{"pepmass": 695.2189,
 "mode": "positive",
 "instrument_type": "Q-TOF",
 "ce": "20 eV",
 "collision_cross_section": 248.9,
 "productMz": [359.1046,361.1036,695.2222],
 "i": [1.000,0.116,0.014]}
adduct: [2M+Na]+
formula: C16H20N2O4S
rdbe: 8
